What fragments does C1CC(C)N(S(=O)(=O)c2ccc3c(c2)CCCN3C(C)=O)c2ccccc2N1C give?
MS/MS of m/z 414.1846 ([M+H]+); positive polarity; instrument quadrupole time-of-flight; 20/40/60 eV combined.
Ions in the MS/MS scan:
S (above 30% of base peak): [133.0767 [C8H9N2+], 176.1315 [C11H16N2+]]
M (5-30%): [146.0926, 147.0928 [C9H11N2+], 161.1081 [C10H13N2+], 414.1858 [C22H28N3O3S+]]
W (below 5%): [119.0610 [C7H7N2+], 120.0685 [C7H8N2+], 130.0657 [C9H8N+], 135.0911 [C8H11N2+], 144.0814 [C10H10N+], 158.0969 [C11H12N+], 175.1235 [C11H15N2+]]
CCS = 195.3
